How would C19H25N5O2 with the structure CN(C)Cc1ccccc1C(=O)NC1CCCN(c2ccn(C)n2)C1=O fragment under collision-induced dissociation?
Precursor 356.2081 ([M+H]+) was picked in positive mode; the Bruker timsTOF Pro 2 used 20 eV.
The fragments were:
TALL (>30%): [162.0918,356.2086,342.1926]
MEDIUM (5-30%): [273.1361,311.1499]
SHORT (<5%): [169.1358]
